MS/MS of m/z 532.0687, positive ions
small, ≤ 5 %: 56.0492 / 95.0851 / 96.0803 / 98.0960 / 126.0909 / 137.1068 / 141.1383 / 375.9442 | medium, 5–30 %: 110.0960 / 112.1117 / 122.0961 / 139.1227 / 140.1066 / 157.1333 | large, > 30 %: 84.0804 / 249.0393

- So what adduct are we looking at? [M+H]+
- From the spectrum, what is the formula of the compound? C21H21F3IN3O2
- Which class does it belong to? Benzenoids > Benzene and substituted derivatives > Benzoic acids and derivatives
- Propose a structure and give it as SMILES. c1cc(C(=O)N2CC(O)(C3CCCCN3)C2)c(Nc2ccc(I)cc2F)c(F)c1F
- Name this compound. Cobimetinib
- MS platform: Orbitrap ID-X
- Energy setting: 30% (normalized)
